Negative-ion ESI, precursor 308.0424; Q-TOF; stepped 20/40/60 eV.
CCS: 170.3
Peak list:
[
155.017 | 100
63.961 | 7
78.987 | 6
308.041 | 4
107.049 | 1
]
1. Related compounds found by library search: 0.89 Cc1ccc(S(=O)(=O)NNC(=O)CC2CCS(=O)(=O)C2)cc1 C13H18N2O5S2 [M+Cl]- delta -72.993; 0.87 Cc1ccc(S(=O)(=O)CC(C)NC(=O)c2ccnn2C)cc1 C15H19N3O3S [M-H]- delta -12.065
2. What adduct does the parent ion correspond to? [M-H]-
3. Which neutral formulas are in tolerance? C14H15NO3S2 (+1.1 ppm), C13H11NO8 (+3.9 ppm), C8H17F2NO5S2 (-6.3 ppm); 61 CHNOPSFCl formulas within 10 ppm
4. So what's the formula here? C14H15NO3S2
5. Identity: 2-methanesulfonyl-N-[2-(thiophen-2-yl)ethyl]benzamide
6. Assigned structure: CS(=O)(=O)c1ccccc1C(=O)NCCc1cccs1
